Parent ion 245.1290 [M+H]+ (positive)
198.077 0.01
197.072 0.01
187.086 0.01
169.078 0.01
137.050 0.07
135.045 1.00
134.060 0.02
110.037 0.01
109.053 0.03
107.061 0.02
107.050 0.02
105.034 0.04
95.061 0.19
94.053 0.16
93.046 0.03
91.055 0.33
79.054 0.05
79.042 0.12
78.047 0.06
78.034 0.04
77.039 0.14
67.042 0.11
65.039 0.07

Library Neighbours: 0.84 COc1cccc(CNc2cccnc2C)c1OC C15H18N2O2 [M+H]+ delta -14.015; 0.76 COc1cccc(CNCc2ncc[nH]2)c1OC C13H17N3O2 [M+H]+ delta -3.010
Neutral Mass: 244.1212
Formula: C14H16N2O2
Diagnostic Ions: 91.055 = benzyl/tropylium; 77.039 = phenyl
Smiles: COc1cccc(CNc2cccnc2)c1OC
Instrument: Bruker timsTOF Pro 2
Collision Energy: 60 eV
Ccs: 157.5
